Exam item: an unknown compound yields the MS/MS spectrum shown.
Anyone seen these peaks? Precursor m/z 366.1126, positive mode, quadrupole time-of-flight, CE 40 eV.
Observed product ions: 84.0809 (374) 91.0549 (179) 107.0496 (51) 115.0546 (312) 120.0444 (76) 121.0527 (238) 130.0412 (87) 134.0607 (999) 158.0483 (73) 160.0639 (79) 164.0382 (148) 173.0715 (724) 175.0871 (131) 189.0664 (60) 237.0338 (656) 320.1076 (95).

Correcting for [M+H]+, the parent compound comes out at 366.1126 - 1.0073 = 365.1053 Da.
108 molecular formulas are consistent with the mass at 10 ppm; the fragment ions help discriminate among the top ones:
C15H17FN5O3P +0.1 ppm, 100%
C16H17ClFN5O2 -0.4 ppm, 100%
C14H13F2N7O3 +1.5 ppm, 100%
C11H14F3N7O4 -1.7 ppm, 100%
C16H19N3O5S +2.1 ppm, 100%
Fragment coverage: C16H19N3O5S equals C14H13F2N7O3. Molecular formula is C16H19N3O5S (+2.1 ppm, RDBE 9).
Assigned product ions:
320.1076 C15H18N3O3S+, loss of formic acid (or H2O + CO) (CH2O2)
237.0338 C10H9N2O3S+, loss of C6H11NO2
175.0871 C10H11N2O+, loss of C6H9NO4S
173.0715 C10H9N2O+, loss of C6H11NO4S
164.0382 C5H10NO3S+, loss of C11H10N2O2
91.0549 C7H7+, loss of C9H13N3O5S
84.0809 C5H10N+, loss of C11H10N2O5S; tetrahydropyridinium (piperidine type)
Which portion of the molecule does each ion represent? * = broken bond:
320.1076 *C1CCCCN1S(=O)(=O)c1cnn(-c2ccccc2OC)c1
237.0338 *S(=O)(=O)c1cnn(-c2ccccc2OC)c1
175.0871 *c1cnn(-c2ccccc2OC)c1
173.0715 *c1cnn(-c2ccccc2OC)c1
We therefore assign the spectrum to COc1ccccc1-n1cc(S(=O)(=O)N2CCCCC2C(=O)O)cn1, a compound of formula C16H19N3O5S.
A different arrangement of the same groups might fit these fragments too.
